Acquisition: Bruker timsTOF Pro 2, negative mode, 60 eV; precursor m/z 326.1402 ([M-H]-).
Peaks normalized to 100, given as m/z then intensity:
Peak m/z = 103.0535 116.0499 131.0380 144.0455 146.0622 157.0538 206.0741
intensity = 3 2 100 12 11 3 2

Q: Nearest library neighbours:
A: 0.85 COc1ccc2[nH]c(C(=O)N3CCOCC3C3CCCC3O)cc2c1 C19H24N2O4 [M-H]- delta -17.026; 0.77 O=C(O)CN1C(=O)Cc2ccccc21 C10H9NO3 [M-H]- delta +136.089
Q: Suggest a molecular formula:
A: C19H21NO4
Q: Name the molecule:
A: 4-[2-(2-methoxy-2-phenylpropanamido)ethyl]benzoic acid
Q: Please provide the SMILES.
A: COC(C)(C(=O)NCCc1ccc(C(=O)O)cc1)c1ccccc1
